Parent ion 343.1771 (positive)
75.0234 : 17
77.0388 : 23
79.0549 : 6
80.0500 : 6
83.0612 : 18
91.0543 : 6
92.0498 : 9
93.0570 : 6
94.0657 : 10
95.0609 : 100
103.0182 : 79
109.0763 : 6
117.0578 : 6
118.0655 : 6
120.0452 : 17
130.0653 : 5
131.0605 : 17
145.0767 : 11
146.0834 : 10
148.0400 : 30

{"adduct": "[M+H]+", "candidate_formulas": "C11H28ClN6O2P (-0.5 ppm), C18H22N4O3 (+1.8 ppm), C16H24F2N4S (+2.5 ppm), C16H21F3N4O (+9.0 ppm); 48 CHNOPSFCl formulas within 10 ppm", "formula": "C18H22N4O3", "smiles": "Cn1cc(C(NC(=O)c2ccc(C(N)=O)cc2)C2(CO)CCC2)cn1", "instrument": "Bruker timsTOF Pro 2", "collision_energy": "60 eV", "ccs": "195.4"}
